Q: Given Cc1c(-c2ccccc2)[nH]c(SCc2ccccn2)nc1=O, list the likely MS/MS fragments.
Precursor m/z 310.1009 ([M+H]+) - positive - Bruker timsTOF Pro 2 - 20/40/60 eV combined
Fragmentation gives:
strong (>30%): 310.1011 [C17H16N3OS+] 277.1207 276.1131 124.0223 [C6H6NS+]
medium (5-30%): 187.0872 [C11H11N2O+] 117.0707 115.0549 92.0500 [C6H6N+]
Ion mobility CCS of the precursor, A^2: 167.8
